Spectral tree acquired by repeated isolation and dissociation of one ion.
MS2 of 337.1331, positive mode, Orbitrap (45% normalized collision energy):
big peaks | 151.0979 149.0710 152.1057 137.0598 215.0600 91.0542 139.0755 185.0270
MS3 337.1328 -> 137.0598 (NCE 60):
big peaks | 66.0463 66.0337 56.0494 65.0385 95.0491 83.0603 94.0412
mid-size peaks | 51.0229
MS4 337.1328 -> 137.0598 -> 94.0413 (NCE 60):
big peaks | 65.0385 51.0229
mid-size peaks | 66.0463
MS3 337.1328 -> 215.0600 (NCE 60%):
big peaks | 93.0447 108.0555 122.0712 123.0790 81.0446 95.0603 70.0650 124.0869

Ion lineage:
C15H21N4O3S+ -(C8H10O)-> C7H11N4O2S+
- What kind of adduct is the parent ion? [M+H]+
- Proposed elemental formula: C15H20N4O3S
- Structure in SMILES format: COc1ccc(S(=O)(=O)NCc2nccc(N(C)C)n2)cc1C
